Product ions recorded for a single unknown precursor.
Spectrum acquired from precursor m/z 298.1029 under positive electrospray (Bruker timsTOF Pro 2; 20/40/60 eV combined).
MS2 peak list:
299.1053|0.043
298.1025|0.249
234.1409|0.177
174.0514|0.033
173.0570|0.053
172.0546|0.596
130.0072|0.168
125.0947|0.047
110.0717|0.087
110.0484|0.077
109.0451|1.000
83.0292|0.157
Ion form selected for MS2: [M+H]+. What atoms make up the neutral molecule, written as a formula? C13H16FN3O2S. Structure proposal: CC(C)c1cc(NS(=O)(=O)Cc2cccc(F)c2)[nH]n1.
